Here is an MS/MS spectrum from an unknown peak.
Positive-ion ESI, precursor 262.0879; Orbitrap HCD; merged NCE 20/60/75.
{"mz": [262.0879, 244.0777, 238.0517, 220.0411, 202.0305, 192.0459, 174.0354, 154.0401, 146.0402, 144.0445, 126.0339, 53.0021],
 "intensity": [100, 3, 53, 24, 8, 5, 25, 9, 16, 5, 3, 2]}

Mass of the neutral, [M+H]+ basis: 262.0879 - 1.0073 = 261.0806 Da
5 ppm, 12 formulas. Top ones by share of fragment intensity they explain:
C7H12FN7OS -0.7 ppm, 39%
C6H14ClF2N5O2 +0.8 ppm, 45%
C14H12FNO3 +1.9 ppm, 59%
C6H16FN3O5S +4.4 ppm, 58%
Of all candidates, C14H12FNO3 explains the product ions best (+1.9 ppm, RDBE 9).
Taking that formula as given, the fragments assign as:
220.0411 C11H7FNO3+, loss of C3H6
202.0305 C11H5FNO2+, loss of C3H8O
192.0459 C10H7FNO2+, loss of C4H6O
174.0354 C10H5FNO+, loss of C4H8O2
146.0402 C9H5FN+, loss of C5H8O3
144.0445 C9H6NO+, loss of C5H7FO2
Rough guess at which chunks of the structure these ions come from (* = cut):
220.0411 *Cc1cc(F)cc2c(=O)c(C(=O)O)cn(*)c12
Into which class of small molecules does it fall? Quinoline carboxylic acids
Verdict: flumequine, formula C14H12FNO3, SMILES CC1CCc2cc(F)cc3c(=O)c(C(=O)O)cn1c23.
